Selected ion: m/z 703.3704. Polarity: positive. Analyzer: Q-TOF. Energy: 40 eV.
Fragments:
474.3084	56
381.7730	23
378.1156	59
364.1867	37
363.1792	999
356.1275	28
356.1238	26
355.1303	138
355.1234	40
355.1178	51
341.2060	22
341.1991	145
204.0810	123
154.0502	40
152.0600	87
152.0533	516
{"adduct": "[2M+Na]+", "neutral_mass": "340.1899", "formula": "C19H24N4O2", "smiles": "COc1ccccc1C1CC1NC(=O)NCc1ccnc(N(C)C)c1"}
